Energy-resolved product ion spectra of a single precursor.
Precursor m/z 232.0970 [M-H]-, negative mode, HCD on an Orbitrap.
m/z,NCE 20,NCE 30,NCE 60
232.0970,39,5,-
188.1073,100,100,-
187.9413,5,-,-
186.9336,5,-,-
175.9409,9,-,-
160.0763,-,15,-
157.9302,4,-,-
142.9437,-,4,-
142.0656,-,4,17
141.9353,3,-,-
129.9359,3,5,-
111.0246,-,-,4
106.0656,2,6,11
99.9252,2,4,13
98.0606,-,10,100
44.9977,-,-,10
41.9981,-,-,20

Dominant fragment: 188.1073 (C12H14NO-) at low energy, 98.0606 (C5H8NO-) at high energy.
{"formula": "C13H15NO3", "smiles": "Cc1ccc(C(=O)O)cc1NC(=O)C1CCC1"}
